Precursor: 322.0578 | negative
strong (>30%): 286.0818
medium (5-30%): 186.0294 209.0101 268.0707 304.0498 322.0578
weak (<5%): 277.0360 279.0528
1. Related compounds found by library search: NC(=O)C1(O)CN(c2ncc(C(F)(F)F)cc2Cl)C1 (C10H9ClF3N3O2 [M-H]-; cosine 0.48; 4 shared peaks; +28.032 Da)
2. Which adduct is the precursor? [M-H]-
3. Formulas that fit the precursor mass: C12H13ClF3N3O2 (+0.7 ppm), C18H8F3N3 (-6.1 ppm), C16H7F2N5O (+9.9 ppm); 73 CHNOPSFCl formulas within 10 ppm
4. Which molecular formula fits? C12H13ClF3N3O2
5. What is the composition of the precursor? C12H12ClF3N3O2-
6. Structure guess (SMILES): NC(=O)C1(O)CCCN(c2ncc(C(F)(F)F)cc2Cl)C1
7. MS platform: Bruker timsTOF Pro 2
8. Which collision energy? 20 eV
9. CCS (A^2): 167.1
